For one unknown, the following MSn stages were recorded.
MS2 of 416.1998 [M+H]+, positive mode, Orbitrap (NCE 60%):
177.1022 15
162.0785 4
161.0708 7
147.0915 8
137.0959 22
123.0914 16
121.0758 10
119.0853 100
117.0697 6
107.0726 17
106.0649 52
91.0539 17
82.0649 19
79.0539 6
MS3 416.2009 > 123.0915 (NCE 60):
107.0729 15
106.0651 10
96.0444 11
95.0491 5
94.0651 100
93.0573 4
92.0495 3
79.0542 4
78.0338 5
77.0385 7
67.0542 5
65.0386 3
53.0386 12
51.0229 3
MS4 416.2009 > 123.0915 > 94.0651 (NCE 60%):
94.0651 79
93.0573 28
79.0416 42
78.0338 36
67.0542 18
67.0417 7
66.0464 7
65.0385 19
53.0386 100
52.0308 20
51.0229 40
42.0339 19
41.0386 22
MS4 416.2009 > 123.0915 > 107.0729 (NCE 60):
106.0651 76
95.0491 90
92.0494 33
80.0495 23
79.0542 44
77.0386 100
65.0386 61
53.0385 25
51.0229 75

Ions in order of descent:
C22H30N3O3S+ -(C15H19NO3S)-> C7H11N2+ -(CH3N)-> C6H8N+
C22H30N3O3S+ -(C15H19NO3S)-> C7H11N2+ -(H2N)-> C7H9N+
1. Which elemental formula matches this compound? C22H29N3O3S
2. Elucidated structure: Cc1cc(C)c(S(=O)(=O)N2CCC(C(=O)NCc3ccc(C)nc3)CC2)c(C)c1
